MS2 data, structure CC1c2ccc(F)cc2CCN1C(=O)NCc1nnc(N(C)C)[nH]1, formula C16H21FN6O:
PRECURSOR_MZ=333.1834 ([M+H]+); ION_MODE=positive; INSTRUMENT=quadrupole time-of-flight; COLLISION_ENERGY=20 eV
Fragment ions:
	333.1841	21
	192.0828	5
	168.0887	100
	166.1034	30
	150.0720	3
	149.0767	5
	142.1091	5
	125.0828	16
CCS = 183.3
